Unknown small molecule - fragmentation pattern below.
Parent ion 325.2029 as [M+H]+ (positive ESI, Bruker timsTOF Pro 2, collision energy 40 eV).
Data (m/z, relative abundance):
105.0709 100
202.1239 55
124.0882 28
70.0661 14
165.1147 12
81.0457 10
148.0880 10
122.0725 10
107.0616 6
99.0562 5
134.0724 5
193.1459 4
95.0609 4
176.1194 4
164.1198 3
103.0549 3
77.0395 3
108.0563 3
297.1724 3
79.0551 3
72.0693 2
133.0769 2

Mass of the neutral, [M+H]+ basis: 325.2029 - 1.0073 = 324.1956 Da
A 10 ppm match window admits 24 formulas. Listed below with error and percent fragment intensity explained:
C16H25FN4O2 -1.6 ppm, 100%
C19H24N4O +1.9 ppm, 100%
C17H29N2O2P -3.2 ppm, 99%
C12H21FN10 +6.6 ppm, 98%
C16H28N4OS -8.5 ppm, 99%
Fragment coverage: C19H24N4O equals C16H25FN4O2. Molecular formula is C19H24N4O (+1.9 ppm, RDBE 10).
Explaining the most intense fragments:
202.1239 C13H16NO+, loss of C6H9N3
165.1147 C8H13N4+, loss of C11H12O
124.0882 C6H10N3+, loss of C13H15NO
105.0709 C8H9+, loss of C11H16N4O
70.0661 C4H8N+, loss of C15H17N3O; pyrrolinium (proline/pyrrolidine immonium)
Cleavage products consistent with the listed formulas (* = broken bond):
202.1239 *C1CCN(C(=O)Cc2ccc(C)cc2)C1
124.0882 *N(C)Cc1ncccn1
105.0709 *Cc1ccc(C)cc1
70.0661 *C1CCN(*)C1
Answer: 1-(3-{methyl[(pyrimidin-2-yl)methyl]amino}pyrrolidin-1-yl)-2-(4-methylphenyl)ethan-1-one; C19H24N4O; n1cccnc1CN(C)C1CCN(C(=O)Cc2ccc(C)cc2)C1
